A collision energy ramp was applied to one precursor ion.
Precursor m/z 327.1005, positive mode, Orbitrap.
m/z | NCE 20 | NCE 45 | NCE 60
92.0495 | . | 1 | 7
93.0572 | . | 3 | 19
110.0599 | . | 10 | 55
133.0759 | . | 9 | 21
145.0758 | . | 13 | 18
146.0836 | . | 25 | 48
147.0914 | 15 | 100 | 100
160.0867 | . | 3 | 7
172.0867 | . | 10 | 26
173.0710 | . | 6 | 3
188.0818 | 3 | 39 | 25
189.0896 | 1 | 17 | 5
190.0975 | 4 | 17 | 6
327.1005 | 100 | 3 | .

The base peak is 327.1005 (C17H16ClN4O+) when the collision energy is low and 147.0914 (C9H11N2+) when it is high.
In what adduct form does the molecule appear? [M+H]+
Product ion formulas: 190.0975 C10H12N3O+, 188.0818 C10H10N3O+, 172.0867 C10H10N3+, 147.0914 C9H11N2+, 146.0836 C9H10N2+, 145.0758 C9H9N2+, 133.0759 C8H9N2+
So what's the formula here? C17H15ClN4O
Molecular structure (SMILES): Cc1ccc2nc(C)c(C(=O)NN=Cc3cccc(Cl)c3)n2c1
